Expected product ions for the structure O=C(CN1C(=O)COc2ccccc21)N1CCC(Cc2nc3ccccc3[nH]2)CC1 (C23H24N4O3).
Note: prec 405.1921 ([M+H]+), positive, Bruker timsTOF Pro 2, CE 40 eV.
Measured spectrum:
     Peak m/z Abundance (%)           ion
-----------------------------------------
     162.0556           100      C9H8NO2+
     134.0607            72       C8H8NO+
     216.1502            71     C13H18N3+
     199.1238            28     C13H15N2+
     190.0506             5     C10H8NO3+
     107.0497             3        C7H7O+
     405.1930             2   C23H25N4O3+
